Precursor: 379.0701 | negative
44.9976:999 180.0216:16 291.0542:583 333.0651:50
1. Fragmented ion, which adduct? [M+HCOO]-
2. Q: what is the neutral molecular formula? C16H15ClN2O4
3. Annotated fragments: 333.0651 C16H14ClN2O4-; 291.0542 C14H12ClN2O3-
4. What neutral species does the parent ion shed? CH2O2 (formic acid from the adduct) to 333.0651
5. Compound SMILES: O=C(NCCN1Cc2cc(Cl)ccc2OCC1=O)c1ccoc1
6. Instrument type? Orbitrap ID-X
7. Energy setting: NCE 20%
